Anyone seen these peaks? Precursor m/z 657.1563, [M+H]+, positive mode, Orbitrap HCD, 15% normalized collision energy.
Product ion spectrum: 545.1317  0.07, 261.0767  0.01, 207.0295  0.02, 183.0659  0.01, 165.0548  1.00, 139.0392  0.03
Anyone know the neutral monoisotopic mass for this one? 656.1490. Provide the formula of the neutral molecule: C30H28N2O15. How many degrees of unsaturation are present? 18. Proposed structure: C=C(Oc1cc(C(=O)OCC2OC(n3ccc(=O)[nH]c3=O)C(OC(C)=O)C2OC(=O)c2c(C)cc(O)cc2OC)ccc1O)C(=O)O.
